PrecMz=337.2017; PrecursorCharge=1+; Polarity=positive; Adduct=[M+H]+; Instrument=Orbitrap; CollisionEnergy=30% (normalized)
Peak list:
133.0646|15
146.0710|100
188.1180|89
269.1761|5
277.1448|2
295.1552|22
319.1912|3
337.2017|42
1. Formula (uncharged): C20H24N4O
2. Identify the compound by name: 3,5-DIMETHYL-N-{2-[3-(PROPAN-2-YL)-3H-IMIDAZO[4,5-B]PYRIDIN-2-YL]ETHYL}BENZAMIDE
3. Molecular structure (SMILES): Cc1cc(C)cc(C(=O)NCCc2nc3cccnc3n2C(C)C)c1
